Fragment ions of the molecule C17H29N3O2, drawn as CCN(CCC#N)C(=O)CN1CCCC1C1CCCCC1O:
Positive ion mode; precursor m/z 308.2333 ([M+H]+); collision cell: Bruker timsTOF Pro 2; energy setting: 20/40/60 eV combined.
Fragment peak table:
- major: 84.081, 308.234
- moderate: 82.066, 93.071, 111.092, 164.144, 208.145, 290.222
CCS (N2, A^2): 172.8
